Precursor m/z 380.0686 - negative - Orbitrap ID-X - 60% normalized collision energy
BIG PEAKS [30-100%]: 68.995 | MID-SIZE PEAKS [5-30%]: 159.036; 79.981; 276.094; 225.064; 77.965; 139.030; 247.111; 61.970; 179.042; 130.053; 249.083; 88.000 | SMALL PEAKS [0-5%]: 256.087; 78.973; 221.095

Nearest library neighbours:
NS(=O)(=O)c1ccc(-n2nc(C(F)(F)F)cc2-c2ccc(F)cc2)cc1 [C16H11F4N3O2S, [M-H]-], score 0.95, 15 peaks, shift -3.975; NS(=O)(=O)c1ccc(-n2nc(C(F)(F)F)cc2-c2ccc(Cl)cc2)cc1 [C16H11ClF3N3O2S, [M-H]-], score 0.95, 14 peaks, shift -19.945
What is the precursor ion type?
[M-H]-
Formula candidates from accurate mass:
C17H14F3N3O2S (0.0 ppm), C11H22ClF2N3O3S2 (-0.1 ppm), C16H25Cl2NOS2 (+1.1 ppm), C11H14ClF2N7O4 (-1.3 ppm); 79 CHNOPSFCl formulas within 5 ppm
Suggest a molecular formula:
C17H14F3N3O2S
Chemical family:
Organoheterocyclic compounds > Azoles > Pyrazoles
Groups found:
sulfonamide, benzene ring, pyrazole, trifluoromethyl
Molecule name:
celecoxib
Canonical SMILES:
Cc1ccc(-c2cc(C(F)(F)F)nn2-c2ccc(S(N)(=O)=O)cc2)cc1
